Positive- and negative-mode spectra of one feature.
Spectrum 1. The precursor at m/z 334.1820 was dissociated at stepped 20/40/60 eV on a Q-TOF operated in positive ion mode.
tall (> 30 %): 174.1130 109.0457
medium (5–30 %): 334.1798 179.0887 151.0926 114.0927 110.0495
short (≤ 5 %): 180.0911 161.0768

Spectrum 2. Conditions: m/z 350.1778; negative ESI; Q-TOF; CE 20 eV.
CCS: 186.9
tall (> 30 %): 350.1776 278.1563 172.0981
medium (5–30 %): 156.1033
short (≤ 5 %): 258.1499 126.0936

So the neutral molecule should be 351.1853 from 334.1820 as [M+H-H2O]+; 351.1851 from 350.1778 as [M-H]-.
FORMULA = C19H26FNO4
FRAGMENTS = from the [M-H]- precursor, 278.1563 C16H21FNO2-, 172.0981 C8H14NO3-, 156.1033 C8H14NO2-
SMILES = O=C(O)CCN(C(=O)C(C)CCc1ccccc1F)C1CCOCC1
